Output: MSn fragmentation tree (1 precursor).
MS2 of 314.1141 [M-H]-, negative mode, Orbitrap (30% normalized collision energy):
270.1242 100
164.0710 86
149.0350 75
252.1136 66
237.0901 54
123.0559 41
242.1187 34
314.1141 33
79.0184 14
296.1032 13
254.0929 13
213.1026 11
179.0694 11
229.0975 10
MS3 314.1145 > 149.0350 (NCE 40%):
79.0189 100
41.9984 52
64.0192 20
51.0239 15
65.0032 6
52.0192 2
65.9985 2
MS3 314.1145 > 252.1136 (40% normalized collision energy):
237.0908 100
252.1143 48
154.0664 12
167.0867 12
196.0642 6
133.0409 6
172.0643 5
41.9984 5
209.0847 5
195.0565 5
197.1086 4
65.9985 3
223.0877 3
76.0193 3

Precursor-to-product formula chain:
C16H16N3O4- -(C9H11NO2)-> C7H5N2O2-
C16H16N3O4- -(CH2O3)-> C15H14N3O-
formula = C16H17N3O4
smiles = Cc1n[nH]c(=O)c(C(=O)N(C)Cc2ccc(C(=O)O)cc2)c1C
